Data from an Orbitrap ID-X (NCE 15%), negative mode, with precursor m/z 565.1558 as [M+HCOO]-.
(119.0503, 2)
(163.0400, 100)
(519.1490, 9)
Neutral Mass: 520.1581
Candidate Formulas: C17H29ClF3N6O5P (-0.3 ppm), C25H28O12 (-0.9 ppm), C19H37O10PS2 (+2.0 ppm); 257 CHNOPSFCl formulas within 5 ppm
Formula: C25H28O12
Fragments: 519.1490 C25H27O12-; 163.0400 C9H7O3-
Class: Phenylpropanoids and polyketides > Tannins > Hydrolyzable tannins
Smiles: COc1cc(C(=O)OCC2OC(Oc3ccccc3C=CC(=O)O)C(O)C(O)C2O)cc(OC)c1OC
